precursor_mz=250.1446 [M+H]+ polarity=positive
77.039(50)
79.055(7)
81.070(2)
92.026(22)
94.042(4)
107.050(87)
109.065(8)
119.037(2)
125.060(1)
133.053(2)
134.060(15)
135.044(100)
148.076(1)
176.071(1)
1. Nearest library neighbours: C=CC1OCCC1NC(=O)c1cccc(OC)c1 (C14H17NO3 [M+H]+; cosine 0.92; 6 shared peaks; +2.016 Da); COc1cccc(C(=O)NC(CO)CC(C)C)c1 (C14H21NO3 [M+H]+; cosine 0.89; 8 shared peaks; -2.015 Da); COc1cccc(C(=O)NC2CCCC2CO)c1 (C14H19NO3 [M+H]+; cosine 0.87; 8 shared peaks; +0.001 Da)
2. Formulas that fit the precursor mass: C14H19NO3 (+3.3 ppm), C12H21F2NS (+4.2 ppm), C12H16FN5 (-6.6 ppm), C9H20ClN5O (+6.8 ppm), C8H20N5O2P (+7.5 ppm); 8 CHNOPSFCl formulas within 10 ppm
3. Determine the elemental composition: C14H19NO3
4. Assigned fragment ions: 135.044 C8H7O2+; 107.050 C7H7O+; 77.039 C6H5+
5. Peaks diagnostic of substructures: 135.044 = methylenedioxybenzyl or methoxybenzoyl; 77.039 = phenyl
6. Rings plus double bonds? 6
7. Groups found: amide, methoxy, benzene ring
8. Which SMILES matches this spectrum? COc1cccc(C(=O)NC2COCC2(C)C)c1
9. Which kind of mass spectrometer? Bruker timsTOF Pro 2
10. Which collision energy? 40 eV
